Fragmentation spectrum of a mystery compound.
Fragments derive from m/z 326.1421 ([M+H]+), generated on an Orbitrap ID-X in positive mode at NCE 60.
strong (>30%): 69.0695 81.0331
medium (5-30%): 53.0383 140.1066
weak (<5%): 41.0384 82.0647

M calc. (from [M+H]+): 326.1421 - 1.0073 = 325.1348 Da
Accurate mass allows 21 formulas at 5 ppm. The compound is C16H23NO4S (+0.1 ppm, 6 rings plus double bonds).
Main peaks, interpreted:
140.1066 C8H14NO+, loss of C8H10O3S
81.0331 C5H5O+, loss of C11H19NO3S
69.0695 C5H9+, loss of C11H15NO4S
53.0383 C4H5+, loss of C12H19NO4S
The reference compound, O=C(C1CCCC1)N1CCC(S(=O)(=O)Cc2ccco2)CC1, has the formula C16H23NO4S.
